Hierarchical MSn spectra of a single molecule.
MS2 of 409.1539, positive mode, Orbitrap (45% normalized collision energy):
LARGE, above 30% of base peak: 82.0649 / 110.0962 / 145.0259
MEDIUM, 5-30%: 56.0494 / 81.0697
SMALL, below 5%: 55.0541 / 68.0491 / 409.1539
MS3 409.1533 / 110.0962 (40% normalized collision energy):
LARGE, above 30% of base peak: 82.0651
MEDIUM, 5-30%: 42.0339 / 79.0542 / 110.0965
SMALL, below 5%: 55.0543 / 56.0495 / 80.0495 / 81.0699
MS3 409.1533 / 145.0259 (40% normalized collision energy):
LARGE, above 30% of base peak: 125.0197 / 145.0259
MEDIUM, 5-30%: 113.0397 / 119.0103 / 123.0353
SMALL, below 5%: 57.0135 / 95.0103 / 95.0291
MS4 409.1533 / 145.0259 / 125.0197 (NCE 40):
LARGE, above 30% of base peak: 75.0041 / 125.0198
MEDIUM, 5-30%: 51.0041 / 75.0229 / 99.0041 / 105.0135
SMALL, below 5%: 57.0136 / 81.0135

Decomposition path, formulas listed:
C21H21F4N2O2+, minus C14H9F4NO2 gives C7H12N+
C21H21F4N2O2+, minus C14H17FN2O2 gives C7H4F3+, minus FH gives C7H3F2+
ADDUCT: [M+H]+
FORMULA: C21H20F4N2O2
SMILES: C1CC2CCN1CC2OC(=O)N(Cc1cc(F)c(F)c(F)c1)c1cccc(F)c1
NAME: Tarafenacin
